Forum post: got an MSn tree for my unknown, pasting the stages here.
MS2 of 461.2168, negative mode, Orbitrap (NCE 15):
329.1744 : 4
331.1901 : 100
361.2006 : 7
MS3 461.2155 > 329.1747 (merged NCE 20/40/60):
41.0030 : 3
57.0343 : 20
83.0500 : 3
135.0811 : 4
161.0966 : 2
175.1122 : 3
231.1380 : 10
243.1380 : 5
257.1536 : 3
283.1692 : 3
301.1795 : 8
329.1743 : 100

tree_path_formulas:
C25H33O8- -(C5H8O4)-> C20H25O4-
{"adduct": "[M-H]-", "formula": "C25H34O8", "name": "hydrocortisone hemisuccinate", "smiles": "CC12CCC(=O)C=C1CCC1C2C(O)CC2(C)C1CCC2(O)C(=O)COC(=O)CCC(=O)O"}
